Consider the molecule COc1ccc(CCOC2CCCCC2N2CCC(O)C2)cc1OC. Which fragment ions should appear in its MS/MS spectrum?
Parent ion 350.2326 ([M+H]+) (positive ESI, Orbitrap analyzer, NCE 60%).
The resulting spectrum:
strong (>30%): 168.1384 [C10H18NO+] 165.0911 [C10H13O2+] 150.0675 [C9H10O2+] 100.0754 [C5H10NO+] 81.0696 [C6H9+]
medium (5-30%): 150.1277 [C10H16N+] 134.0726 [C9H10O+] 133.0648 [C9H9O+] 126.0911 [C7H12NO+] 105.0697 [C8H9+] 88.0754 [C4H10NO+] 86.0597 [C4H8NO+] 79.0540 [C6H7+] 70.0649 [C4H8N+] 68.0491 [C4H6N+]
weak (<5%): 135.0434 [C8H7O2+]
